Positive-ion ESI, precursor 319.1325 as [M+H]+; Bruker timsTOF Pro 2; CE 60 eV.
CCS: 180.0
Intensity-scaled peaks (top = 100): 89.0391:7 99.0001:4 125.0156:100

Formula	C16H19ClN4O
Smiles	CN(C(=O)c1cnn(Cc2ccccc2Cl)c1)C1CCNC1
